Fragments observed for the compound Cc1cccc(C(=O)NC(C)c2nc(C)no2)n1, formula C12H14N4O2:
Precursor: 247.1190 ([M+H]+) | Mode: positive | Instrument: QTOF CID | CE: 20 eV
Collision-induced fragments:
30-100%: m/z 163.0871 [C9H11N2O+]	120.0450 [C7H6NO+]	92.0502 [C6H6N+]
5-30%: m/z 247.1195 [C12H15N4O2+]	119.0609 [C7H7N2+]	111.0564 [C5H7N2O+]
0-5%: m/z 229.1085 [C12H13N4O+]	161.0717 [C9H9N2O+]	138.0560	137.0710 [C7H9N2O+]	110.0609
